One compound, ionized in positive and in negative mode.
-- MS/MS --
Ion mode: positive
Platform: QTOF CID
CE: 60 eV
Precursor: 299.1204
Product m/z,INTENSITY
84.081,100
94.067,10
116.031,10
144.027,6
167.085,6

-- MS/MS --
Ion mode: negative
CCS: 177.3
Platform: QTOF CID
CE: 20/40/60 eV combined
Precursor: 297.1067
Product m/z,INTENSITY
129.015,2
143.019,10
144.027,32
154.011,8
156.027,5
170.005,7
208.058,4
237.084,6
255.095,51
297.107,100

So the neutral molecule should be 298.1131 from 299.1204 as [M+H]+, 298.1140 from 297.1067 as [M-H]-.
1. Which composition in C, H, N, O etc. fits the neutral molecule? C14H16F2N2O3
2. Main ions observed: from the [M+H]+ precursor, 144.027 C6H4F2NO+; 116.031 C5H4F2N+; 84.081 C5H10N+
3. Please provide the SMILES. CC(=O)N1CCC(C)(C(=O)Nc2cc(F)cc(F)c2O)C1
